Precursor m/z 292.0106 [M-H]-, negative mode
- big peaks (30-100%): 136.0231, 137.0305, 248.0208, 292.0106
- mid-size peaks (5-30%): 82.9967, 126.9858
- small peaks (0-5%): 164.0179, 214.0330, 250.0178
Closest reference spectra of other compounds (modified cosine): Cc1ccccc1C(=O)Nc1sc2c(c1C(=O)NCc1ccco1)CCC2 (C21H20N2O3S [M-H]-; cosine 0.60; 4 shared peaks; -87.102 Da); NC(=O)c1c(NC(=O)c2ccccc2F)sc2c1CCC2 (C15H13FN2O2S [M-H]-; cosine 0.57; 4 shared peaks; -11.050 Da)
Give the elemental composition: C13H11NO3S2
Can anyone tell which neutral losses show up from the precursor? CO2 (carbon dioxide) to 248.0208
Which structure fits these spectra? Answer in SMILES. O=C(Nc1sc2c(c1C(=O)O)CCC2)c1ccsc1
What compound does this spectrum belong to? 2-(thiophene-3-amido)-4H,5H,6H-cyclopenta[b]thiophene-3-carboxylic acid
Which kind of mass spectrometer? Bruker timsTOF Pro 2
Energy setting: 20/40/60 eV combined
CCS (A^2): 163.0
